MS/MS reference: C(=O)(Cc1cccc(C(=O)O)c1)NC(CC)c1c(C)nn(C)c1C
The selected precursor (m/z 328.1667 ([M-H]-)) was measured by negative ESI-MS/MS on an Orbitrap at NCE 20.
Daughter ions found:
```text
(328.1666,100.0),
(91.0548,31.5),
(135.0446,14.0)
```
